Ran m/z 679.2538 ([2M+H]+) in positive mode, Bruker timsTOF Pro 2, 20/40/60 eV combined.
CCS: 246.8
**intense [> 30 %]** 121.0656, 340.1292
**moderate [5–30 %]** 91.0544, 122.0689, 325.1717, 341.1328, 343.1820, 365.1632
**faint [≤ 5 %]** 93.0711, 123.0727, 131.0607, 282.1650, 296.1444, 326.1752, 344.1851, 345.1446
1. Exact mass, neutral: 339.1219
2. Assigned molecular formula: C18H17N3O4
3. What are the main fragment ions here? 340.1292 C18H18N3O4+, 121.0656 C8H9O+, 91.0544 C7H7+
4. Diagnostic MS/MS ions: 91.0544 = benzyl/tropylium
5. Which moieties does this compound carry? amide, methoxy, benzene ring
6. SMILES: COc1ccccc1CNC(=O)Cn1c(-c2ccccc2)noc1=O
